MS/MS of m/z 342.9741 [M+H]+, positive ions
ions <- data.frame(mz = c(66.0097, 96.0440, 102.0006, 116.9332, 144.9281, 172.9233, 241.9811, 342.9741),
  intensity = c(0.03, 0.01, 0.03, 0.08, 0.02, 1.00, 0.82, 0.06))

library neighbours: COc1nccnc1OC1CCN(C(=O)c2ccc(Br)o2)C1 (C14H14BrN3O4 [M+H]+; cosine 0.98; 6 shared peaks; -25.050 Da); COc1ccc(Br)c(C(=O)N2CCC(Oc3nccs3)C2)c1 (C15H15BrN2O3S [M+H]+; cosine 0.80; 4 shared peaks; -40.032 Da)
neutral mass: 341.9674
formula: C12H11BrN2O3S
rdbe: 8
smiles: O=C(c1ccc(Br)o1)N1CCC(Oc2nccs2)C1
instrument: Orbitrap ID-X
collision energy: merged NCE 15/20/60
